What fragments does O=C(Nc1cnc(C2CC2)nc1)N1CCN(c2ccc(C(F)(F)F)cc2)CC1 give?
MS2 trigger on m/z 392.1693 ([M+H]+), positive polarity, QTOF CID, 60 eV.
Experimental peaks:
High [over 30%] | 134.0351	162.0666
Mid [5 to 30%] | 106.0403	107.0608	135.0463	188.0684	211.1047
Low [up to 5%] | 79.0293	107.0243	122.0354	127.0358	134.0718	154.0468	168.0624	169.0704
